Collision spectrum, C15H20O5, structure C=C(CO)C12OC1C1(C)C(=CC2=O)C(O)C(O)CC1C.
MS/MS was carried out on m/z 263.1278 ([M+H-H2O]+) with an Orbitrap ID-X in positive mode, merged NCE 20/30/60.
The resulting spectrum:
strong (>30%): 71.0489 99.0439 119.0854 147.0803 173.0961
medium (5-30%): 43.0178 43.0541 45.0334 263.1301
